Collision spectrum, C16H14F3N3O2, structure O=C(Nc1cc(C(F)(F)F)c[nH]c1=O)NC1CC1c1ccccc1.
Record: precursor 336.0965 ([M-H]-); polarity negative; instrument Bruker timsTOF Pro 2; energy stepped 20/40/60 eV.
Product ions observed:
strong (>30%): 203.0078 177.0282 157.0221
medium (5-30%): 183.0012
weak (<5%): 135.0003
Ion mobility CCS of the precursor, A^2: 178.4
